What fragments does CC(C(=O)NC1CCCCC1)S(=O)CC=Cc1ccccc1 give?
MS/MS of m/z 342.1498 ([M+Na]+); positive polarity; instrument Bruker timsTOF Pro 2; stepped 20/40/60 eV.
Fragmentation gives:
mz  Rel. Int.  ion
120.079  48  C6H11NNa+
177.113  135  C9H16NNaO+
225.080  999  C9H16NNaO2S+
227.078  66  C14H13NS+
342.149  56  C18H25NNaO2S+
Ion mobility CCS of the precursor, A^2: 184.3
